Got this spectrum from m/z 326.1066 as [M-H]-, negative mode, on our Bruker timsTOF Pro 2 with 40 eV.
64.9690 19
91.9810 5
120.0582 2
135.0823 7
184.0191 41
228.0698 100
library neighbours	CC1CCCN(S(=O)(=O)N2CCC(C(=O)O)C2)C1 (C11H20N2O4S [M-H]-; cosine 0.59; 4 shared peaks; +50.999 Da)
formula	C15H21NO5S
rdbe	6
smiles	c1(OC)cc(C)c(S(=O)(=O)N(C)C2CC(C(=O)O)C2)c(C)c1
